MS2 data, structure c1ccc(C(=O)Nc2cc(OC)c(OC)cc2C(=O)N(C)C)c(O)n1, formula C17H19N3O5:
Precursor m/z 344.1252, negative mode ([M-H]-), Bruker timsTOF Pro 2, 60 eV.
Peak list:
+++ [above 30% of base peak] | 177.043 [C9H7NO3-], 193.062
++ [5-30%] | 121.041 [C6H5N2O-], 136.040, 149.048 [C8H7NO2-], 150.044, 165.066
+ [below 5%] | 96.045 [C5H6NO-], 108.045 [C6H6NO-], 119.026 [C6H3N2O-], 134.025, 137.072, 162.019, 175.050, 192.054, 205.062 [C10H9N2O3-]
